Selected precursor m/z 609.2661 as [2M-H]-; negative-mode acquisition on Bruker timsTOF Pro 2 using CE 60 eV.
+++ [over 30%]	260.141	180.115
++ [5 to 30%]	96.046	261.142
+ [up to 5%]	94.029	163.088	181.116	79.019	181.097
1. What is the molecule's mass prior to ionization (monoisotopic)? 305.1376
2. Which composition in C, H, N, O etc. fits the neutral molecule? C15H19N3O4
3. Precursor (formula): C30H37N6O8-
4. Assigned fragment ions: 260.141 C14H18N3O2-, 180.115 C9H14N3O-, 96.046 C5H6NO-
5. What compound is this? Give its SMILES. Cc1nn(C)c(C)c1C(C)C(=O)NCc1ccc(C(=O)O)o1
